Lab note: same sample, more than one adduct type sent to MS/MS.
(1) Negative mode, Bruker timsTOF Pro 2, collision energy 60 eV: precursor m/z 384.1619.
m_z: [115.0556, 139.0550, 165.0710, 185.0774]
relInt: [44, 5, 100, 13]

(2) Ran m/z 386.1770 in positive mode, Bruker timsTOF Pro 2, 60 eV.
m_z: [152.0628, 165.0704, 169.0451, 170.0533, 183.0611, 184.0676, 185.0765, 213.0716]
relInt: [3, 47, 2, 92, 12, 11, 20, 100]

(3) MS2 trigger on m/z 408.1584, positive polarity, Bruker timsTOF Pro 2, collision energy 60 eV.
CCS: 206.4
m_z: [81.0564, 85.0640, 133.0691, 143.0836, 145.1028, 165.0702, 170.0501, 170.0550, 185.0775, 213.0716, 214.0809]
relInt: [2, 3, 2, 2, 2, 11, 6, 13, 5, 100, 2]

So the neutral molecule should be 385.1692 from 384.1619 as [M-H]-; 385.1697 from 386.1770 as [M+H]+; 385.1692 from 408.1584 as [M+Na]+.
Empirical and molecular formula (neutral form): C22H24FNO4
Fragmentation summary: from the [M+Na]+ precursor, 213.0716 C14H10FO+; 165.0702 C13H9+
Predicted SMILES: Cc1ccc(-c2ccc(C(=O)N(CCC(=O)O)C3CCOCC3)c(F)c2)cc1
